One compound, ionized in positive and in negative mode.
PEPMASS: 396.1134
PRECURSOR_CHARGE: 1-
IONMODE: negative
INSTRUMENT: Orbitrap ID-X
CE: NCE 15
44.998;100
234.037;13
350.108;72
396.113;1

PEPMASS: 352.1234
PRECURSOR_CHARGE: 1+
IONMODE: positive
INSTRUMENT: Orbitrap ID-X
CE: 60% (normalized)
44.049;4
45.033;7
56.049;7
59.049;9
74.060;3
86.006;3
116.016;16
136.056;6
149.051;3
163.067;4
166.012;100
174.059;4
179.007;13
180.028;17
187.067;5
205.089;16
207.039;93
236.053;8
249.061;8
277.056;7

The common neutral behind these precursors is 351.1152 from 396.1134 as [M+HCOO]-; 351.1161 from 352.1234 as [M+H]+.
{"formula": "C15H18FN5O2S", "fragments": "from the [M+H]+ precursor, 277.056 C12H10FN4OS+, 249.061 C11H10FN4S+, 205.089 C10H10FN4+, 116.016 C4H6NOS+, 59.049 C3H7O+", "smiles": "O=C(CSc1nnc2n1CCN2c1ccc(F)cc1)NCCOC"}
